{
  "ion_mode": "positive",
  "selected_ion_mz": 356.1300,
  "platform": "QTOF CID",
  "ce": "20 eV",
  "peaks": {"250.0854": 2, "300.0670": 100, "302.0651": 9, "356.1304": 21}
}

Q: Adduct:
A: [M+Na]+
Q: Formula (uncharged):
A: C18H23NO3S
Q: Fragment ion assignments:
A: 300.0670 C14H15NNaO3S+
Q: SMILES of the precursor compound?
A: CC(C)(C)S(=O)CCNC(=O)COc1ccc2ccccc2c1
